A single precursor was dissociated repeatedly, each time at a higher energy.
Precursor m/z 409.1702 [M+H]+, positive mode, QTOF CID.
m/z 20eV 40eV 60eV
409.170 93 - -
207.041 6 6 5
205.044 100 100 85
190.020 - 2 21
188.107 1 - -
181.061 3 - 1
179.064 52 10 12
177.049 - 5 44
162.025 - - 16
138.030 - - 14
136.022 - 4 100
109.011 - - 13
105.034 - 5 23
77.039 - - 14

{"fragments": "205.044 C10H9N2OS+, 190.020 C9H6N2OS+, 179.064 C9H11N2S+, 177.049 C9H9N2S+, 162.025 C8H6N2S+, 105.034 C7H5O+, 77.039 C6H5+", "formula": "C22H24N4O2S", "smiles": "c1(-c2csc(C)n2)cc(C(=O)NC2CCN(C(=O)c3ccccc3)CC2)n(C)c1"}
